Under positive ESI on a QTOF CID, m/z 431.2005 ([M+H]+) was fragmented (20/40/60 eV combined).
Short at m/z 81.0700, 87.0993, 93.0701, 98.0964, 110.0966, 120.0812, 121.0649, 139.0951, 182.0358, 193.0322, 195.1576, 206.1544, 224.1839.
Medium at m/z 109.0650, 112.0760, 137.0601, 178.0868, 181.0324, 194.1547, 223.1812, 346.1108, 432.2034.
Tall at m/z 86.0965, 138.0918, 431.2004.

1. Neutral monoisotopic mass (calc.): 430.1926
2. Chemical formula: C23H30N2O4S
3. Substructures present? amide, thioether, benzene ring, piperidine
4. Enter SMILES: O=C(CSc1ccc2c(c1)OCCO2)N1CCC2(CC1)CC2C(=O)N1CCCCC1
